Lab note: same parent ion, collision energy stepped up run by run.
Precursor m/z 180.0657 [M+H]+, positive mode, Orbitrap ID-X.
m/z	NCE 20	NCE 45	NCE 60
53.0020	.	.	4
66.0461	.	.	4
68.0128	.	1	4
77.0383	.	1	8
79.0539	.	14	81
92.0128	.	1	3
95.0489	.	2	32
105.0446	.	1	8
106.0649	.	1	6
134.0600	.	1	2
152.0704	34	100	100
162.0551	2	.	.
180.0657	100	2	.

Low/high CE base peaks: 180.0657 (C9H10NO3+) / 152.0704 (C8H10NO2+).
FRAGMENTS	152.0704 C8H10NO2+
FORMULA	C9H9NO3
SMILES	O=C(O)c1cc2c(cn1)OCCC2
